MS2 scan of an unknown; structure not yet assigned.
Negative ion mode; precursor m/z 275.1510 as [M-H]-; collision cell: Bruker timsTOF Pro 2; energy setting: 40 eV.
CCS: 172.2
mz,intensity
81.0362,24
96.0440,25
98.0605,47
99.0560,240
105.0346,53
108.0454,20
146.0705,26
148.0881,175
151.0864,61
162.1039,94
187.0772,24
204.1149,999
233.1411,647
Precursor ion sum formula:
C14H19N4O2-
Which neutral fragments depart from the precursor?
C2H2O (ketene) to 233.1411
Formula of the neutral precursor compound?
C14H20N4O2
Functional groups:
amide; pyrazole
Structure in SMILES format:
CC(=O)N1CC(C(=O)NC2CCCc3nn(C)cc32)C1
